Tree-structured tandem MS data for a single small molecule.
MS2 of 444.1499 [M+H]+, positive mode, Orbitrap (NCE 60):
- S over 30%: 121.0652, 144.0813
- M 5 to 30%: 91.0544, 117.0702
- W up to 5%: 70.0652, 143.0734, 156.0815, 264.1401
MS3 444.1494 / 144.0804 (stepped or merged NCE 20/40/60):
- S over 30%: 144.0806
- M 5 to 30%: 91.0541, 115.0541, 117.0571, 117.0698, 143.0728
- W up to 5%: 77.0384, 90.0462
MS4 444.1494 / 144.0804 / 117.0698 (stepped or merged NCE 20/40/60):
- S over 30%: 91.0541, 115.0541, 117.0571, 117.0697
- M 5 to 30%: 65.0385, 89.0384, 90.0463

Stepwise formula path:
C24H22N5O2S+, minus C14H12N4O2S gives C10H10N+, minus CHN gives C9H9+
Question: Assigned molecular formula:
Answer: C24H21N5O2S
Question: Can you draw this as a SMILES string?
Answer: COc1cccc(CSc2nc3nccnc3c(=O)n2CCc2c[nH]c3ccccc23)c1
Question: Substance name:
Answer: 3-[2-(1H-INDOL-3-YL)ETHYL]-2-[(3-METHOXYBENZYL)SULFANYL]-4(3H)-PTERIDINONE
